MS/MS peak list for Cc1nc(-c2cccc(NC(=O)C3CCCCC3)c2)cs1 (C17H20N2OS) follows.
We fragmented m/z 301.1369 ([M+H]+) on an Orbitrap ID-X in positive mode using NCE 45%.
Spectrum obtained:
Abundant (30-100%): 191.0636 [C10H11N2S+], 83.0851 [C6H11+]
Less abundant (5-30%): 301.1377 [C17H21N2OS+], 55.0539 [C4H7+], 105.0695, 150.0369, 62.0180, 112.1119
Low abundance (0-5%): 91.0538 [C7H7+], 201.0481 [C11H9N2S+]
